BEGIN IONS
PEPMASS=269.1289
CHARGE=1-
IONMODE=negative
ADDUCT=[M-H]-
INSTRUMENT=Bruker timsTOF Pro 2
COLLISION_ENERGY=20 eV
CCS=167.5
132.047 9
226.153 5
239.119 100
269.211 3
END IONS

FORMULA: C16H18N2O2
SMILES: O=C(CCc1ccncc1)NC(CO)c1ccccc1
